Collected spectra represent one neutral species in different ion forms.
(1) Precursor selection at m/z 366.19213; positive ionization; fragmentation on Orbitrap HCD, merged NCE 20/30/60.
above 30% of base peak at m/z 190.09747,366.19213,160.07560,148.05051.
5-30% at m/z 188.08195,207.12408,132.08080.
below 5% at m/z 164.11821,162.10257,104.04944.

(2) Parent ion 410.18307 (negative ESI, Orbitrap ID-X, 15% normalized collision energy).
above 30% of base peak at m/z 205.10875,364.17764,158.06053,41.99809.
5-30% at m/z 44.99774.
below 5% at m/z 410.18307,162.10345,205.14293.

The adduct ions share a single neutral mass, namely 365.1849 from 366.19213 as [M+H]+, 365.1849 from 410.18307 as [M+HCOO]-.
{"formula": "C20H23N5O2", "fragments": "from the [M+H]+ precursor, 207.12408 C10H15N4O+; 190.09747 C10H12N3O+; 188.08195 C10H10N3O+; 160.07560 C10H10NO+; 148.05051 C7H6N3O+", "smiles": "O=C(Nc1ccc(N2CCCC2)nc1)NC1CC(=O)N(c2ccccc2)C1"}
